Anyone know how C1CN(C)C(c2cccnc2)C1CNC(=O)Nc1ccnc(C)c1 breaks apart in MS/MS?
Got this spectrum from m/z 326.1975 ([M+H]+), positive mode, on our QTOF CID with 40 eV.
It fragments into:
abundant, above 30% of base peak: m/z 135.056 [C7H7N2O+]
less abundant, 5-30%: m/z 84.081 [C5H10N+]; 109.077 [C6H9N2+]; 132.081 [C9H10N+]; 161.072 [C9H9N2O+]; 163.123 [C10H15N2+]; 192.150 [C11H18N3+]; 218.130 [C12H16N3O+]
low abundance, below 5%: m/z 120.082 [C8H10N+]; 144.081 [C10H10N+]; 175.123 [C11H15N2+]
CCS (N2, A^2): 178.1
